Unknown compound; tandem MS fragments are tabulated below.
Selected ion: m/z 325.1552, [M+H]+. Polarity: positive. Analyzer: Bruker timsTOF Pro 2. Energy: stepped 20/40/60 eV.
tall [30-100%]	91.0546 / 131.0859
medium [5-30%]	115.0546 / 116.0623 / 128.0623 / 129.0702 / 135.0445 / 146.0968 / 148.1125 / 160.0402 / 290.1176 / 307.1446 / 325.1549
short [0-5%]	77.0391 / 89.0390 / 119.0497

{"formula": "C19H20N2O3", "smiles": "O=C(NCc1cccc(C(=O)O)c1)NCC1CCc2ccccc21"}
